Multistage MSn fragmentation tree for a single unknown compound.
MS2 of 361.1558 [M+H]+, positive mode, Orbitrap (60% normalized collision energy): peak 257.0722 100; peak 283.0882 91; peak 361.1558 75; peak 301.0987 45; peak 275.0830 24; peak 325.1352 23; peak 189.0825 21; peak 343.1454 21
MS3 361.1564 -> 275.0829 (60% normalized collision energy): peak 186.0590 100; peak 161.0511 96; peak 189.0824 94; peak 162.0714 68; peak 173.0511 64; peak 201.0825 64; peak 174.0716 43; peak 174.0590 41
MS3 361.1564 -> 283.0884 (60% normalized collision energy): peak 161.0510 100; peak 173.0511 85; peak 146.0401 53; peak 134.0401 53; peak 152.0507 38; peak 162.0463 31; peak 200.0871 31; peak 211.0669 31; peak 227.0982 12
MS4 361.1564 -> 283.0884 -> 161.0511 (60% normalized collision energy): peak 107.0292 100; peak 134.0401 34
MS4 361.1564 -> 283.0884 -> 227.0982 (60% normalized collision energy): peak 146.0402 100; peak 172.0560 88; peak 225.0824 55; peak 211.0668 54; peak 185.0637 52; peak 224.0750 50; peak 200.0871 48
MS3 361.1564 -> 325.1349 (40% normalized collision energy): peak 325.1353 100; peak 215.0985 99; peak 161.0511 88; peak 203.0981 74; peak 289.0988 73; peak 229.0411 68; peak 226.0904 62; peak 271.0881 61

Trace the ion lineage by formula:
C19H22FN2O4+ -(C5H10O)-> C14H12FN2O3+
C19H22FN2O4+ -(C3H10O2)-> C16H12FN2O2+ -(C2O2)-> C14H12FN2+
C19H22FN2O4+ -(H4O2)-> C19H18FN2O2+
Provide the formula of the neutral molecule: C19H21FN2O4
SMILES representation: c1(F)cc2c(=O)c(C(=O)O)cn3c2c(c1N1CCC(O)CC1)CCC3C
What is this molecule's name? nadifloxacin
